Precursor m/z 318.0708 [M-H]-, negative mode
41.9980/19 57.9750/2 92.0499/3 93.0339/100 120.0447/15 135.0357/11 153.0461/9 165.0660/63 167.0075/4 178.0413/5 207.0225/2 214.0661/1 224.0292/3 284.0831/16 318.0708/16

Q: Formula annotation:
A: C15H14FN3O2S
Q: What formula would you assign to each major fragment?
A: 167.0075 C7H4FN2S-; 165.0660 C8H9N2O2-; 120.0447 C7H6NO-; 93.0339 C6H5O-; 41.9980 CNO-
Q: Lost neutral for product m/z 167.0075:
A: C8H9NO2
Q: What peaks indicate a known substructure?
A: 41.9980 = cyanate
Q: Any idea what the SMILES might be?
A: Fc1ccc(NC(=S)NNC(=O)COc2ccccc2)cc1
Q: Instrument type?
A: Orbitrap ID-X
Q: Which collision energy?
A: NCE 20
